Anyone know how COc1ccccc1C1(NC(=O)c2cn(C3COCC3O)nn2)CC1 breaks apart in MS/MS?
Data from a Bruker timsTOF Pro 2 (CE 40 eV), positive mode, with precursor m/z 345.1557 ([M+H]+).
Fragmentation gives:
abundant (> 30 %): 91.055 / 147.080
less abundant (5–30 %): 132.057 / 119.086 / 107.050 / 117.070 / 115.055 / 174.092
